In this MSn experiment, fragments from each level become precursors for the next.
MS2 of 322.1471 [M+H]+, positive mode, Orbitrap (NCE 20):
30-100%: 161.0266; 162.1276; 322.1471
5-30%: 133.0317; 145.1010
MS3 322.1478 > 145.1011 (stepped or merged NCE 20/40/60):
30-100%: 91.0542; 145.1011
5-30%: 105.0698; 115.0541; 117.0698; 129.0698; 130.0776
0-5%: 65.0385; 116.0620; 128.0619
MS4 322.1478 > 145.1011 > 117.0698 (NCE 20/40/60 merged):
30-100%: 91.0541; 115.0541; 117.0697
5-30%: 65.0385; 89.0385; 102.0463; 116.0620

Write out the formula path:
C17H24NO3S+ -(C6H11NO3S)-> C11H13+ -(C2H4)-> C9H9+
{"formula": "C17H23NO3S", "smiles": "CC1(C)c2ccccc2CCN1C(=O)C1CCS(=O)(=O)CC1"}
